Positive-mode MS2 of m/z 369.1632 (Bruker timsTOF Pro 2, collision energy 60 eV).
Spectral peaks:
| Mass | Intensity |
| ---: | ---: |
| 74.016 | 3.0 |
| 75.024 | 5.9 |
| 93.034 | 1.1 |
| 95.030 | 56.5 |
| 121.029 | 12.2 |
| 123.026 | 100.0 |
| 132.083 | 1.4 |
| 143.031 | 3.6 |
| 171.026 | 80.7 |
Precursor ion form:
[M+H]+
Formula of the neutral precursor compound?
C18H22F2N2O4
Compound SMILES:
COC1(C)CN(C(=O)C2CCCN2C(=O)c2ccccc2OC(F)F)C1
Compound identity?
1-[2-(difluoromethoxy)benzoyl]-2-(3-methoxy-3-methylazetidine-1-carbonyl)pyrrolidine
